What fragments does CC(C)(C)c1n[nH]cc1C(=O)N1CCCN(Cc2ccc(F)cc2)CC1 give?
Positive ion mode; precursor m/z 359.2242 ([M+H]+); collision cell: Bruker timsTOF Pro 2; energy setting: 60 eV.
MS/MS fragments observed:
> 30 %: 151.087 [C8H11N2O+], 136.064 [C7H8N2O+], 109.045 [C7H6F+] | 5–30 %: 135.056 [C7H7N2O+], 108.069 [C6H8N2+], 95.024 [C4H3N2O+] | ≤ 5 %: 133.076 [C8H9N2+], 121.040 [C6H5N2O+], 107.061 [C6H7N2+], 83.030
CCS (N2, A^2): 185.1
